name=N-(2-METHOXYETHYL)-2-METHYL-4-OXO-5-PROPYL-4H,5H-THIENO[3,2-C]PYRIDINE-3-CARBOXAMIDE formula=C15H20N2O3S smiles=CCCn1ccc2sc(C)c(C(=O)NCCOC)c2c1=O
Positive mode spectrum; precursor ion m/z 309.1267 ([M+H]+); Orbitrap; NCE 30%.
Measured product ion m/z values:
59.0489 (7, C3H7O+), 210.0218 (3), 233.0742 (25, C12H13N2OS+), 234.0582 (100, C12H12NO2S+), 252.0687 (92), 277.1006 (5, C14H17N2O2S+), 291.1163 (7, C15H19N2O2S+), 309.1266 (7, C15H21N2O3S+)
